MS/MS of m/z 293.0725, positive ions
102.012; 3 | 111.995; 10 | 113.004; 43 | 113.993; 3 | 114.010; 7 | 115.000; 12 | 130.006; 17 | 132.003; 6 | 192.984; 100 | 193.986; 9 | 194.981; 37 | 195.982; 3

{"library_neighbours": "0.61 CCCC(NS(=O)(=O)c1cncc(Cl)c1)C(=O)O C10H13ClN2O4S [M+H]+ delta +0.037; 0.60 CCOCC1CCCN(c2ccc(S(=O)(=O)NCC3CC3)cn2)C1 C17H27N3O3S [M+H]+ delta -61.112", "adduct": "[M+H]+", "neutral_mass": "292.0648", "candidate_formulas": "C11H17ClN2O3S (+1.3 ppm), C8H15ClF2N2O5 (+5.0 ppm), C12H9F5N2O (+5.9 ppm), C12H12N4O3S (+7.6 ppm), C15H8F4N2 (+9.8 ppm); 56 CHNOPSFCl formulas within 10 ppm", "formula": "C11H17ClN2O3S", "fragments": "192.984 C5H6ClN2O2S+, 111.995 C5H3ClN+", "groups": "alcohol; sulfonamide; pyridine; aryl chloride", "smiles": "CCC(C)C(CO)NS(=O)(=O)c1cncc(Cl)c1", "name": "5-chloro-N-(1-hydroxy-3-methylpentan-2-yl)pyridine-3-sulfonamide", "instrument": "Bruker timsTOF Pro 2", "collision_energy": "40 eV", "ccs": "167.0"}
